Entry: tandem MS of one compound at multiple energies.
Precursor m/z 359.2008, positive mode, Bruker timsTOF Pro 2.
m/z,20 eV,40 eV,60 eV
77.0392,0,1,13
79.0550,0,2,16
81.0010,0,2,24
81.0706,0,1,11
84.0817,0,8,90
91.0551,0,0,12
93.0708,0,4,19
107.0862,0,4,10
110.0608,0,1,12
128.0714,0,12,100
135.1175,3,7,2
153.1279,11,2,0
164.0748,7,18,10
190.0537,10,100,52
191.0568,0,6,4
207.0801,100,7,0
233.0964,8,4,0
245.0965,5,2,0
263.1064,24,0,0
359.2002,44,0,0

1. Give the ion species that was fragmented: [M+H]+
2. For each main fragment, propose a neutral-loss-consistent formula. 263.1064 C10H19N2O4S+; 190.0537 C7H12NO3S+; 164.0748 C6H14NO2S+; 153.1279 C10H17O+; 128.0714 C6H10NO2+; 110.0608 C6H8NO+; 93.0708 C7H9+; 91.0551 C7H7+
3. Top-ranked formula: C17H30N2O4S
4. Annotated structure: C(=O)(NC1CCOC2(CCCCC2)C1)N1CCCC(S(C)(=O)=O)C1
